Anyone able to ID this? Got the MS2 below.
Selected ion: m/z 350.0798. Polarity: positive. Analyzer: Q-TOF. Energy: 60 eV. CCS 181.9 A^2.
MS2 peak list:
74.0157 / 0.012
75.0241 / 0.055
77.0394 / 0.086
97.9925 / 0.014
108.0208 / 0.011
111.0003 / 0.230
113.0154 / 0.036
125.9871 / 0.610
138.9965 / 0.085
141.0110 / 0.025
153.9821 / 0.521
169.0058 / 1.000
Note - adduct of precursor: [M+H]+
Fragment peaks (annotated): 169.0058 C8H6ClO2+; 153.9821 C7H3ClO2+; 138.9965 C7H4ClO+; 125.9871 C6H3ClO+; 113.0154 C6H6Cl+; 111.0003 C6H4Cl+; 77.0394 C6H5+; 75.0241 C6H3+
Informative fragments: 77.0394 = phenyl
Identify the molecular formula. C17H16ClNO5
Compound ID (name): methyl 4-(2-chloro-6-methoxybenzamido)-2-methoxybenzoate
Write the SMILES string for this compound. c1(C(=O)OC)ccc(NC(=O)c2c(Cl)cccc2OC)cc1OC
